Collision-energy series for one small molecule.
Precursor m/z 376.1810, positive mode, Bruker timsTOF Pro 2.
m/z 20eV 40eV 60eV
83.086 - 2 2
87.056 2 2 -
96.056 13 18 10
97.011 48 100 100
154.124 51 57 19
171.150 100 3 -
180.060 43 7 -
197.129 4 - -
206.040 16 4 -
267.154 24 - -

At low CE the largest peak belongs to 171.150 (C9H19N2O+); by high CE, 97.011 (C5H5S+) is largest.
ADDUCT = [M+H]+
FRAGMENTS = 206.040 C9H8N3OS+; 180.060 C8H10N3S+; 171.150 C9H19N2O+; 154.124 C9H16NO+; 97.011 C5H5S+; 96.056 C4H6N3+
FORMULA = C18H25N5O2S
SMILES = O=C(CC1CCCC1)NCCNC(=O)Nc1ccnn1Cc1cccs1
